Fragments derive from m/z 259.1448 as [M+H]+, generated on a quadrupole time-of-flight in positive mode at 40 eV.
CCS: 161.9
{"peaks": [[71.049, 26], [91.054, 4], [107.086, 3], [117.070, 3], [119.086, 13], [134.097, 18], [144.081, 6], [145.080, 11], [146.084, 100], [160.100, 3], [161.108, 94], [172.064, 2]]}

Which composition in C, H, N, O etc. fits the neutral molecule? C15H18N2O2. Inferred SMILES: C1CCOC1c1nc(Cc2cc(C)cc(C)c2)no1.
